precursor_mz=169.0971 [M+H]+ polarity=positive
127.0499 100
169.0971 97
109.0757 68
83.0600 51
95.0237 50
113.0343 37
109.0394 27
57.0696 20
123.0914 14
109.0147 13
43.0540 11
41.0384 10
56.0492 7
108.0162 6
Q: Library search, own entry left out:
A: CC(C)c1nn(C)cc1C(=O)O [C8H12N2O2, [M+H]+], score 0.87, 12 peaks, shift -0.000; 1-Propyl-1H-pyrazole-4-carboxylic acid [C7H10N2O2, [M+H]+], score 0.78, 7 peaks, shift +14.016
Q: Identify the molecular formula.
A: C8H12N2O2
Q: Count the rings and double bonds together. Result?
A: 4
Q: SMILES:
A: CC(C)(C)c1[nH]cnc1C(=O)O
Q: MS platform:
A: Orbitrap ID-X
Q: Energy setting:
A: 30% (normalized)
